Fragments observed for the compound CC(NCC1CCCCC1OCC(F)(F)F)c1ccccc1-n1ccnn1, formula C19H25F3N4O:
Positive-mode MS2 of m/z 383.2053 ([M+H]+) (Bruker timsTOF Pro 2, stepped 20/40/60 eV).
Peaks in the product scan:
major, 30-100% at m/z 117.0667 143.0733 144.0810 [C10H10N+] 383.2063 [C19H26F3N4O+].
moderate, 5-30% at m/z 115.0546 [C9H7+] 127.0541 [C10H7+] 146.0960 [C10H12N+] 172.0873 [C10H10N3+].
